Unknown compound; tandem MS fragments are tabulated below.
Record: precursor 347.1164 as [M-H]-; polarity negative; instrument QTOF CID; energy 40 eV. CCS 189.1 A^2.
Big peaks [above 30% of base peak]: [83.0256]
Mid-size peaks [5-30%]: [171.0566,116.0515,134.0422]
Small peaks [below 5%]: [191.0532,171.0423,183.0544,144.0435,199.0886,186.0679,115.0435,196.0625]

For [M-H]- the neutral molecule weighs 347.1164 + 1.0073 = 348.1237.
Candidate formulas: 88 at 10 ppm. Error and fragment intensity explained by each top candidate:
C16H17FN4O4 +0.8 ppm, 100%
C14H19F3N4OS +1.5 ppm, 98%
C10H21N8O2PS -2.6 ppm, 97%
C17H13FN8 -3.0 ppm, 97%
C11H18ClFN8O2 +3.3 ppm, 97%
Of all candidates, C16H17FN4O4 explains the product ions best (+0.8 ppm, RDBE 10).
Given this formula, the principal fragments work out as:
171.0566 C10H7N2O-, loss of C6H9FN2O3
134.0422 C8H5FN-, loss of C8H11N3O4
83.0256 C3H3N2O-, loss of C13H13FN2O3
Likely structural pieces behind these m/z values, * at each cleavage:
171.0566 *c1ccccc1C(*)c1noc(C)n1
83.0256 *c1noc(C)n1
This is N-[(2-fluorophenyl)(5-methyl-1,2,4-oxadiazol-3-yl)methyl]-2-(3-oxomorpholin-4-yl)acetamide (C16H17FN4O4): Cc1nc(C(NC(=O)CN2CCOCC2=O)c2ccccc2F)no1
